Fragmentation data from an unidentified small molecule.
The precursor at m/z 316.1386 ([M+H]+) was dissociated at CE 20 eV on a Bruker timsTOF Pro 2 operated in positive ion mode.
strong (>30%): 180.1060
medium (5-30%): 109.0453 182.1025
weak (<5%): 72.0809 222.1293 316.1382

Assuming [M+H]+, subtracting the adduct gives 316.1386 - 1.0073 = 315.1313 Da for the neutral.
Of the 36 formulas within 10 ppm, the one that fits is C15H22FNO3S (+2.8 ppm, RDBE 5).
Observed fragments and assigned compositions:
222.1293 C13H17FNO+, loss of C2H6O2S
180.1060 C7H18NO2S+, loss of C8H5FO
109.0453 C7H6F+, loss of C8H17NO3S; fluorobenzyl
Everything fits CCN(C(=O)Cc1cccc(F)c1)C(C)CS(=O)(=O)CC, a C15H22FNO3S molecule.
